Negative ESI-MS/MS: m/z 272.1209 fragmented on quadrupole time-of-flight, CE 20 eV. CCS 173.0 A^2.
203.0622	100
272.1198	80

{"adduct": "[M-H]-", "candidate_formulas": "C15H16FN3O (+1.6 ppm), C13H21FNO2P (-4.5 ppm), C10H16F5N3 (+6.4 ppm); 16 CHNOPSFCl formulas within 10 ppm", "formula": "C15H16FN3O", "smiles": "CC(C)(C#N)C(=O)NCCc1c[nH]c2cc(F)ccc12"}
